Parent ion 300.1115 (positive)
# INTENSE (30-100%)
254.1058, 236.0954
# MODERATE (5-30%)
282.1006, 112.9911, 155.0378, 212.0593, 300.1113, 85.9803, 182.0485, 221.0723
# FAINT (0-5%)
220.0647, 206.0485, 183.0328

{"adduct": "[M+H]+", "formula": "C13H18ClN3O3", "neutral_losses": "H2O (water) to 282.1006, CH2O2 (formic acid (or H2O + CO)) to 254.1058", "smiles": "CC(C)c1ncc(Cl)c(C(=O)NCC(C)(C)C(=O)O)n1", "name": "3-{[5-chloro-2-(propan-2-yl)pyrimidin-4-yl]formamido}-2,2-dimethylpropanoic acid", "instrument": "Bruker timsTOF Pro 2", "collision_energy": "stepped 20/40/60 eV", "ccs": "168.0"}
